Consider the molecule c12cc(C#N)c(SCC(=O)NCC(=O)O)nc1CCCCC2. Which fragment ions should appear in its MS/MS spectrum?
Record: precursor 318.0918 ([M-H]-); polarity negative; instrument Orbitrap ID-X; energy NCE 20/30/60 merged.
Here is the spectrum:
41.998 | 2 "CNO-" / 46.996 | 3 "CH3S-" / 70.029 | 3 "C3H4NO-" / 74.024 | 9 "C2H4NO2-" / 90.985 | 84 / 100.004 | 10 "C3H2NO3-" / 171.092 | 7 "C11H11N2-" / 187.087 | 4 / 203.064 | 15 "C11H11N2S-" / 217.080 | 100 "C12H13N2S-" / 226.098 | 92 / 244.109 | 12 / 261.069 | 2 "C13H13N2O2S-" / 274.102 | 28 "C14H16N3OS-" / 318.092 | 25 "C15H16N3O3S-"
